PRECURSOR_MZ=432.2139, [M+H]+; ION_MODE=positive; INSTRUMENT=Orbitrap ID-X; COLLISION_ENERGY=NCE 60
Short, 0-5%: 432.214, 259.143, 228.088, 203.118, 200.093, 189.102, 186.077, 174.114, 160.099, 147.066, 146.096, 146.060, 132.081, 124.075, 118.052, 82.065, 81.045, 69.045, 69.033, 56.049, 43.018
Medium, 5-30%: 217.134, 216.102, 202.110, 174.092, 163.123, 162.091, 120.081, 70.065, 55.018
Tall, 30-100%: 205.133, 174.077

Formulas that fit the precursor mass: C23H25N7O2 (-0.8 ppm), C20H26FN7O3 (-3.5 ppm), C28H30FNS (-3.9 ppm), C17H30ClN7O4 (+4.3 ppm), C21H24F3N7 (+4.9 ppm); 59 CHNOPSFCl formulas within 5 ppm
Best-fit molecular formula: C23H25N7O2
Major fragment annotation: 205.133 C12H17N2O+, 174.077 C8H8N5+, 70.065 C4H8N+
Structure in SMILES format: c1cc(N2CCN(C(=O)C3CN(c4cc(-n5cccn5)ncn4)C3)CC2)ccc1C(C)=O
